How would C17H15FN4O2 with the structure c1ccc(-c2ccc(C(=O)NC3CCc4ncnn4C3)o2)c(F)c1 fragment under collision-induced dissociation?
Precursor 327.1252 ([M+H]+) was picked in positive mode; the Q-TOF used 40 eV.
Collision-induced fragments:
Peak	m/z	norm. int.	annotation
1	78.035	3
2	95.061	4
3	110.072	2	C5H8N3+
4	120.056	2
5	122.072	37	C6H8N3+
6	133.045	45	C9H6F+
7	140.082	4
8	189.035	100	C11H6FO2+
9	206.062	2	C11H9FNO2+
CCS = 182.1
